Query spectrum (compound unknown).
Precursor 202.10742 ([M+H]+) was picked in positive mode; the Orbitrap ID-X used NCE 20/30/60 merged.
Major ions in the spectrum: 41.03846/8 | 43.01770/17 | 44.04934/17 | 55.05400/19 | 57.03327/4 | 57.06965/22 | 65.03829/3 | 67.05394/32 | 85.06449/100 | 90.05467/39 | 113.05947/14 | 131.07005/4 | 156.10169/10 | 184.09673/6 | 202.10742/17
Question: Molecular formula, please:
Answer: C9H15NO4
Question: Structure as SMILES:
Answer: OC(=O)C(C)NC(=O)C1CCOCC1
